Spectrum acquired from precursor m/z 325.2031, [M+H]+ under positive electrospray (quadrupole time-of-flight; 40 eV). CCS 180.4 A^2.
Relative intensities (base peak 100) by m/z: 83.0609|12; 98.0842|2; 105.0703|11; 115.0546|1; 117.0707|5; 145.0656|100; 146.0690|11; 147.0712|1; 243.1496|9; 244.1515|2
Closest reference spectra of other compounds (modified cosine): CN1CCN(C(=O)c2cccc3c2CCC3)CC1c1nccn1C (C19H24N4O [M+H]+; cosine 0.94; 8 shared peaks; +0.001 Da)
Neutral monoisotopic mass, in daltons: 324.1950
Based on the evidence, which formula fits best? C19H24N4O
Which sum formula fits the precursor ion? C19H25N4O+
Major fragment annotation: 145.0656 C10H9O+; 105.0703 C8H9+; 83.0609 C4H7N2+
Proposed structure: CN1CCN(C(=O)c2ccc3c(c2)CCC3)CC1c1nccn1C
Proposed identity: 4-(2,3-dihydro-1H-indene-5-carbonyl)-1-methyl-2-(1-methyl-1H-imidazol-2-yl)piperazine
